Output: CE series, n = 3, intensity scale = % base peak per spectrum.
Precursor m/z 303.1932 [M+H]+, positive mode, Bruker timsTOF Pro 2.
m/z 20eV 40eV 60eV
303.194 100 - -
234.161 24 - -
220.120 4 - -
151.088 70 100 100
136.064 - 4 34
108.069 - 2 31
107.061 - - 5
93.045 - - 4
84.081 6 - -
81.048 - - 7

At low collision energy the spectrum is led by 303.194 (C15H23N6O+); at high energy, 151.088 (C8H11N2O+) takes over.
Which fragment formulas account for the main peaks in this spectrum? 234.161 C13H20N3O+; 151.088 C8H11N2O+; 108.069 C6H8N2+
MolecularFormula: C15H22N6O
What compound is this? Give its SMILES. c1nc(C2CCCCN2C(=O)c2cc(C(C)C)n(C)n2)n[nH]1
